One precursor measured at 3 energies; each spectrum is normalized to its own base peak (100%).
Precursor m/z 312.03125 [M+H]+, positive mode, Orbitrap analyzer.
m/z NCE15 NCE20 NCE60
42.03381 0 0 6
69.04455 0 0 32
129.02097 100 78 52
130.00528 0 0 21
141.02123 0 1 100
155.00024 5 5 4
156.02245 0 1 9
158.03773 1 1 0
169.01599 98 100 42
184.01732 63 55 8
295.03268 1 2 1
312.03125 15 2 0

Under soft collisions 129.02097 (C5H6ClN2+) leads; under hard collisions 141.02123 (C6H6ClN2+) leads.
Fragments: 184.01732 C6H6N3O2S+, 169.01599 C7H6ClN2O+, 141.02123 C6H6ClN2+, 129.02097 C5H6ClN2+
Formula: C11H10ClN5O2S
Smiles: Cc1n[nH]c(SCC(=O)Nc2ccc(Cl)cn2)nc1=O
